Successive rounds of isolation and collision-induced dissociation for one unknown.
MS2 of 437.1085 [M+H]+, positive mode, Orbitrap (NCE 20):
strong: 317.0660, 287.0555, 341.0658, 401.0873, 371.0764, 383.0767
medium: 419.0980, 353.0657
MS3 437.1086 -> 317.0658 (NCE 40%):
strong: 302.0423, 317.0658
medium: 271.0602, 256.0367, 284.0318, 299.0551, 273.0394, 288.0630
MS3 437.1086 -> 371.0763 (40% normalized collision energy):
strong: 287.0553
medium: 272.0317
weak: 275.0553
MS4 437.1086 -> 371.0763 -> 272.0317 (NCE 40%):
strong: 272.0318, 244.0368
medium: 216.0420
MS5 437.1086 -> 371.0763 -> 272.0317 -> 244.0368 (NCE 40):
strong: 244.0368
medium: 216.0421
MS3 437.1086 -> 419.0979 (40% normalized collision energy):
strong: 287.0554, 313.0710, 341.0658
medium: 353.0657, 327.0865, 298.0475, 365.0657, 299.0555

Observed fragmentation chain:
C20H21O11+ -(C4H8O4)-> C16H13O7+
C20H21O11+ -(CH6O3)-> C19H15O8+ -(C5H7O2)-> C14H8O6+ -(CO)-> C13H8O5+
C20H21O11+ -(H2O)-> C20H19O10+
Candidate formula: C20H20O11. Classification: Benzopyrans / 1-benzopyrans. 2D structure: COc1c(O)ccc2c(=O)c3c(O)c(C4OC(CO)C(O)C(O)C4O)c(O)cc3oc12. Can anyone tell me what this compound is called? Irisxanthone.
